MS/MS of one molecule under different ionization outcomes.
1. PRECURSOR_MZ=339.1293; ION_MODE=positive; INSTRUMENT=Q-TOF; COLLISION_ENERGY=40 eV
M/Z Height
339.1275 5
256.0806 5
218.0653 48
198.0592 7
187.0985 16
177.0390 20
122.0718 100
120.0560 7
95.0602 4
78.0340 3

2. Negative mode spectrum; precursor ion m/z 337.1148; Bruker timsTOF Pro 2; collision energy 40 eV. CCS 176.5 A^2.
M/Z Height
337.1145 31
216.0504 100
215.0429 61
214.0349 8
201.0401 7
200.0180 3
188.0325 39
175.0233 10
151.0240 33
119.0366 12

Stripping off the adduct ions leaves 338.1220 from 339.1293 as [M+H]+; 338.1221 from 337.1148 as [M-H]-.
What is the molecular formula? C13H13F3N8
What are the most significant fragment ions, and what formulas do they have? from the [M+H]+ precursor, 218.0653 C7H7F3N5+, 198.0592 C7H6F2N5+, 187.0985 C10H11N4+, 122.0718 C6H8N3+, 120.0560 C6H6N3+
Resolved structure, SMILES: Cc1cc(NC2CCc3ncnn3C2)n2nc(C(F)(F)F)nc2n1
